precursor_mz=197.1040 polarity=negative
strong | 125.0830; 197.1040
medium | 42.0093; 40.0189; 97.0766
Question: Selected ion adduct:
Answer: [M-H]-
Question: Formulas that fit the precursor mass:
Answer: C8H14N4O2 (-2.0 ppm)
Question: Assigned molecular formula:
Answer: C8H14N4O2
Question: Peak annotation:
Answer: 125.0830 C5H9N4-
Question: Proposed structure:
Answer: CC(C(=O)O)n1nnnc1C(C)(C)C
Question: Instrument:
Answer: Orbitrap ID-X
Question: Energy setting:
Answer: merged NCE 15/20/60
